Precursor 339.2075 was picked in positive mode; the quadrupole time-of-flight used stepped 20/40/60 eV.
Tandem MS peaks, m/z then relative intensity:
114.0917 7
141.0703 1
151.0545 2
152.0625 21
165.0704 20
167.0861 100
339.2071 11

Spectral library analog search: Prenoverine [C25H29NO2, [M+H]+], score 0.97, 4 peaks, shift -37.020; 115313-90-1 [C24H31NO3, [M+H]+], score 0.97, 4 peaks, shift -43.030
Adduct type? [M+H]+
Neutral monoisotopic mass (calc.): 338.1994
State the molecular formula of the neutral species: C21H26N2O2
To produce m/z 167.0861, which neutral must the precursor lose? C8H16N2O2
Putative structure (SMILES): CN(C(=O)CN1CCC(O)CC1)C(c1ccccc1)c1ccccc1
